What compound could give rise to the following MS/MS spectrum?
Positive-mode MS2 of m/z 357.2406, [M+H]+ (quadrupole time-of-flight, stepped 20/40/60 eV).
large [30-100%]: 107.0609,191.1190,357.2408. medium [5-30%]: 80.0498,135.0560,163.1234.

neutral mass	356.2325
formula	C19H28N6O
smiles	CC(C)Cn1ncc(C(=O)NC2CCN(c3cnn(C)c3)C2)c1C1CC1
